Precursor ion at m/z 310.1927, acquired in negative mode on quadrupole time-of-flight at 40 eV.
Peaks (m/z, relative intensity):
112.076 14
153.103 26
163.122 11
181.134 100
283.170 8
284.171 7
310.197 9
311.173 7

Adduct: [M-H]-
Formula: C19H25N3O
Smiles: O=C(CCc1c[nH]c2ccccc12)NC1CCN(C2CC2)CC1
